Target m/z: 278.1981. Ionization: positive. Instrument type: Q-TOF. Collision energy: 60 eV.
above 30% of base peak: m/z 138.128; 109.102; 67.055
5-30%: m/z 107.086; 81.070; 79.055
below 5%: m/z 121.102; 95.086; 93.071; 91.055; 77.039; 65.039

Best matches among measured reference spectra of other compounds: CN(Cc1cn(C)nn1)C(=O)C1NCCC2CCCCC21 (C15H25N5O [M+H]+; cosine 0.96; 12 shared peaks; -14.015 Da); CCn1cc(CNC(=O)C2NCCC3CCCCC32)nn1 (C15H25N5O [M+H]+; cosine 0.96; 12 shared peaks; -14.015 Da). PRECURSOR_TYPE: [M+H]+. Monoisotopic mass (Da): 277.1903. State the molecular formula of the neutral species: C14H23N5O. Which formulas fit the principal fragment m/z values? 138.128 C9H16N+; 109.102 C8H13+; 67.055 C5H7+. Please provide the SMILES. Cn1cc(CNC(=O)C2NCCC3CCCCC32)nn1.
